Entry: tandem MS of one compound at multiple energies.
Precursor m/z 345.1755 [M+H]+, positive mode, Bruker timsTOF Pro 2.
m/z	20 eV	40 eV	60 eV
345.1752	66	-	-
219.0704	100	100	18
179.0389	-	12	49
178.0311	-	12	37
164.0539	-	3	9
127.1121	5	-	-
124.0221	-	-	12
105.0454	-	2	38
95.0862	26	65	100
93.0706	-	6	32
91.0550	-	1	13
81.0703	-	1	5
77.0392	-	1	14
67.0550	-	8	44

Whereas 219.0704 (C10H11N4S+) is the most intense fragment under gentle conditions, 95.0862 (C7H11+) prevails under harsh ones.
Formula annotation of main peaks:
219.0704 C10H11N4S+, 179.0389 C7H7N4S+, 95.0862 C7H11+, 93.0706 C7H9+, 91.0550 C7H7+, 77.0392 C6H5+, 67.0550 C5H7+
Give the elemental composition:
C18H24N4OS
Candidate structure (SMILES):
n1nc(-c2cccnc2)n(CC=C)c1SCC1(COC)CCCC1
